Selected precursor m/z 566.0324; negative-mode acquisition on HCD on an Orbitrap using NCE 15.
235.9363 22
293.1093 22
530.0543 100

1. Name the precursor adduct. [M+Cl]-
2. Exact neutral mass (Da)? 531.0631
3. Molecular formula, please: C21H21F3IN3O2
4. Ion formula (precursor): C21H21ClF3IN3O2-
5. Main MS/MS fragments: 530.0543 C21H20F3IN3O2-
6. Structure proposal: O=C(c1ccc(F)c(F)c1Nc1ccc(I)cc1F)N1CC(O)(C2CCCCN2)C1
7. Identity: Cobimetinib
